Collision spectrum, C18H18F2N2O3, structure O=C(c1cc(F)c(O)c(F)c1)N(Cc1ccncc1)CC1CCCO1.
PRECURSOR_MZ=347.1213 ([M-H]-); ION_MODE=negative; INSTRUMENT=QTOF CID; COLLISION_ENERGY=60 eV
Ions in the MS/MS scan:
productMz=128.008, i=999 / productMz=184.021, i=291 / productMz=155.031, i=97 / productMz=156.003, i=86 / productMz=154.011, i=84 / productMz=100.013, i=75 / productMz=108.001, i=46 / productMz=196.022, i=36 / productMz=224.052, i=36 / productMz=210.036, i=35 / productMz=142.024, i=32
